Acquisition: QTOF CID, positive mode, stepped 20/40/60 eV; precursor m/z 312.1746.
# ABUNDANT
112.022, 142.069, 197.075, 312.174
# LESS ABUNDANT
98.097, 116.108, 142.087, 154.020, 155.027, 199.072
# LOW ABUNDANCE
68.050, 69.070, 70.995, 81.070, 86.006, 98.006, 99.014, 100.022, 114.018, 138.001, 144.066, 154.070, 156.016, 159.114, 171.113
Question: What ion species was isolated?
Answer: [M+H]+
Question: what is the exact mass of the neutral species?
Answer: 311.1667
Question: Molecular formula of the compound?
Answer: C15H25N3O2S
Question: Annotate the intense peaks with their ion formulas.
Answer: 197.075 C9H13N2OS+, 155.027 C6H7N2OS+, 154.020 C6H6N2OS+, 142.087 C7H12NO2+, 142.069 C7H12NS+, 116.108 C6H14NO+, 112.022 C5H6NS+, 98.097 C6H12N+
Question: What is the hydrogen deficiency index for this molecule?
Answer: 5
Question: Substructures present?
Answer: alcohol, urea, pyrrolidine, thiazole
Question: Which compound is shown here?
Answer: 3-(1-hydroxyethyl)-N-{[2-(2-methylpropyl)-1,3-thiazol-5-yl]methyl}pyrrolidine-1-carboxamide
Question: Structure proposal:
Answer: CC(C)Cc1ncc(CNC(=O)N2CCC(C(C)O)C2)s1
